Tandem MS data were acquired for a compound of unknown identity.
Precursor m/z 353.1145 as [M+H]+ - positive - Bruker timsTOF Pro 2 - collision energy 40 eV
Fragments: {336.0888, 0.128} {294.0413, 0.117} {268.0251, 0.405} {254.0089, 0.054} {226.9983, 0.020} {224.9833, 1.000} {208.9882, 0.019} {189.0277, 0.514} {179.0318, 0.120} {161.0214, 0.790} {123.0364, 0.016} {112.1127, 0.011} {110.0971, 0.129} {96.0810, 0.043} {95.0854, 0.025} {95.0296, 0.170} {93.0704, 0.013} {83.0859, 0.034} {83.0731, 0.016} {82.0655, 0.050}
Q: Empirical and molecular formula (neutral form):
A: C14H19F3N2O3S
Q: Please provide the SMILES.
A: CC(N)C1CCCN(S(=O)(=O)c2cccc(OC(F)(F)F)c2)C1
